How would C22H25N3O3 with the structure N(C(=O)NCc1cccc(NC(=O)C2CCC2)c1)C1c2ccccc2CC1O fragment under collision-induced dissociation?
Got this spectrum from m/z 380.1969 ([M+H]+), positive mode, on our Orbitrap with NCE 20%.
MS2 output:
pico m/z 112.076, int. 3 | pico m/z 133.065, int. 65 [C9H9O+] | pico m/z 149.071, int. 10 [C8H9N2O+] | pico m/z 150.091, int. 100 [C9H12NO+] | pico m/z 188.107, int. 63 [C12H14NO+] | pico m/z 205.134, int. 52 [C12H17N2O+] | pico m/z 206.118, int. 5 | pico m/z 213.102, int. 3 [C13H13N2O+] | pico m/z 231.113, int. 54 [C13H15N2O2+] | pico m/z 248.140, int. 19 [C13H18N3O2+]
